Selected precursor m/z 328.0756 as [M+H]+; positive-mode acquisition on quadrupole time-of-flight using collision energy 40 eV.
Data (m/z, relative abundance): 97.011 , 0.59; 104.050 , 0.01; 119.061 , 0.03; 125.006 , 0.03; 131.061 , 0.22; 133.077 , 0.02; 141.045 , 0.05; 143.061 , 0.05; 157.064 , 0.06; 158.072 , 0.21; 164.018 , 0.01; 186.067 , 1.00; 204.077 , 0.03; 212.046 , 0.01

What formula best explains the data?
C16H13N3O3S
Resolved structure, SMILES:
O=C(Cc1cccs1)Nc1ccccc1-n1ccc(C(=O)O)n1
Molecule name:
1-{2-[2-(thiophen-2-yl)acetamido]phenyl}-1H-pyrazole-3-carboxylic acid
